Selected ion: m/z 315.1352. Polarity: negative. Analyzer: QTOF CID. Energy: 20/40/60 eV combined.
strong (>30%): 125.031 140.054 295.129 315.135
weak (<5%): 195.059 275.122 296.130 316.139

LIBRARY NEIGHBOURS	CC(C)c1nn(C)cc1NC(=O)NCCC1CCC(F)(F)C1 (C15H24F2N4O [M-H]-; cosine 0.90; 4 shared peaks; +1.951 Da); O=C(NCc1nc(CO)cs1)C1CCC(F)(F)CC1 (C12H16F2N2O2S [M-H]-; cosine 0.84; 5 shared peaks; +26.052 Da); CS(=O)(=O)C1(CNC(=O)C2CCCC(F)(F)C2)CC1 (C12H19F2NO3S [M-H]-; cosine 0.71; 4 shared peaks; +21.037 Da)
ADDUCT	[M-H]-
FORMULA	C15H22F2N2OS
PRECURSOR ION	C15H21F2N2OS-
FRAGMENTS	295.129 C15H20FN2OS-, 140.054 C7H10NS-, 125.031 C6H7NS-
SMILES	CC(C)(C)c1csc(CNC(=O)C2CCC(F)(F)CC2)n1
